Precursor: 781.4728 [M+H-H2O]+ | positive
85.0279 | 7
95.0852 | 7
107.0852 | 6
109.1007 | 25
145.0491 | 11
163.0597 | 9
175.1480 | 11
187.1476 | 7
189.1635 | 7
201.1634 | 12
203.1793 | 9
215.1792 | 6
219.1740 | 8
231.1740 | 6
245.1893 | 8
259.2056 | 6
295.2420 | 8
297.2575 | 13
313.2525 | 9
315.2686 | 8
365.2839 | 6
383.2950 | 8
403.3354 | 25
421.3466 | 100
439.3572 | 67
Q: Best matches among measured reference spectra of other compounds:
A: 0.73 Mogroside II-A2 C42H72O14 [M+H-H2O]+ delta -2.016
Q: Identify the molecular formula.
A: C42H70O14
Q: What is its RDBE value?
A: 8
Q: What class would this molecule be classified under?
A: Lipids and lipid-like molecules > Steroids and steroid derivatives > Steroidal glycosides
Q: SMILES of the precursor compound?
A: C1(O)C(O)C(CO)OC(OCC(C)=CCCC(CO)C2CCC3(C)C4CCC5C(C)(C)C(OC6OC(CO)C(O)C(O)C6O)CC(O)C56CC46CCC23C)C1O
Q: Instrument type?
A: Orbitrap ID-X
Q: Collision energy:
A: 20% (normalized)
